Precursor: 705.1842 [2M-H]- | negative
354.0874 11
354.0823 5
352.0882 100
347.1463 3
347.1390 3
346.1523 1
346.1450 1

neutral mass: 353.0965
formula: C16H20ClN3O2S
instrument: Bruker timsTOF Pro 2
collision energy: 20 eV
ccs: 244.8
